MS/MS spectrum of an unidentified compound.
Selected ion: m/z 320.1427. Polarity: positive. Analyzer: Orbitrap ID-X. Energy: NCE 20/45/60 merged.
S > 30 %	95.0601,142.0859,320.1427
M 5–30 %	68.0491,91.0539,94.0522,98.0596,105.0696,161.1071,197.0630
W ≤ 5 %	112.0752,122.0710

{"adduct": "[M+H]+", "formula": "C16H21N3O2S", "smiles": "CC(C)(C)c1ccc(S(=O)(=O)N2CCc3nc[nH]c3C2)cc1"}
